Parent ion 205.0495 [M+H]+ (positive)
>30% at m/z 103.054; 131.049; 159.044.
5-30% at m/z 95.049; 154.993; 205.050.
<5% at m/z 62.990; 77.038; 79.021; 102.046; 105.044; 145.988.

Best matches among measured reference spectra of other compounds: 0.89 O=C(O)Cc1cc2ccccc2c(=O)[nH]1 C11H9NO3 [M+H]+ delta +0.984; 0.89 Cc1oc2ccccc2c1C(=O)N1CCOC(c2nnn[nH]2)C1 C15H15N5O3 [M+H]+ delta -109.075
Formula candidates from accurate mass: C11H8O4 (-0.2 ppm), C9H10F2OS (+0.9 ppm), C6H9ClN4O2 (+4.0 ppm), C6H11F3O2S (-4.7 ppm), C5H9N4O3P (+4.9 ppm)
Elemental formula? C11H8O4
Marker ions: 77.038 = phenyl
double_bond_equivalents: 8
Q: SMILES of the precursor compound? O=C(O)Cc1cc2ccccc2c(=O)o1
Molecule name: 2-(1-oxo-1H-isochromen-3-yl)acetic acid
MS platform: Orbitrap ID-X
CE: NCE 15/20/60 merged
